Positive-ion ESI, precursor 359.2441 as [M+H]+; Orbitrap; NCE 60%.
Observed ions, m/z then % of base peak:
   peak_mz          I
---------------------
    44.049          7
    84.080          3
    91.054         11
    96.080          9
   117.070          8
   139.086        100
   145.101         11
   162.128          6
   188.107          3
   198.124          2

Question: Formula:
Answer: C20H30N4O2
Question: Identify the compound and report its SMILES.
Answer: C1CN(C(=O)NC2CCN(CC(=O)NC)CC2)CCC1c1ccccc1
